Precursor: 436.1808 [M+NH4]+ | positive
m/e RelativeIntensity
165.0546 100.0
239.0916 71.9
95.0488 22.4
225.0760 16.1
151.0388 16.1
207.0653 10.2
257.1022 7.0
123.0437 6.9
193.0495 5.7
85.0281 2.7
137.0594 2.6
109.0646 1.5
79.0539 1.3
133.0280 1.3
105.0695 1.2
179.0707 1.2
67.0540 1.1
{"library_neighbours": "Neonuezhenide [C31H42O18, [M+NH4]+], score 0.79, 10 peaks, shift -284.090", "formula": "C18H26O11", "class": "Prenol lipids / Terpene glycosides", "np_class": "Terpenoids / Monoterpenoids / Secoiridoid monoterpenoids", "smiles": "CC=C1C(OC2OC(CO)C(O)C(O)C2O)OC=C(C(=O)OC)C1CC(=O)OC", "name": "oleoside dimethyl ester", "main_family": "Oleaceae", "instrument": "Orbitrap ID-X", "collision_energy": "merged NCE 15/20/60"}
